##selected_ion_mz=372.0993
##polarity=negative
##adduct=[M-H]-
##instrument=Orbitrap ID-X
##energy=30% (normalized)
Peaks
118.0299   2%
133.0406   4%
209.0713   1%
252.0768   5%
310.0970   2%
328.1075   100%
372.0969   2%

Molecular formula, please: C21H15N3O4. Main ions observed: 252.0768 C14H10N3O2-. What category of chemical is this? Triazoles. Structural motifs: carboxylic acid; phenol; benzene ring. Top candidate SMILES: O=C(O)c1ccc(-n2nc(-c3ccccc3O)nc2-c2ccccc2O)cc1. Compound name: Deferasirox.
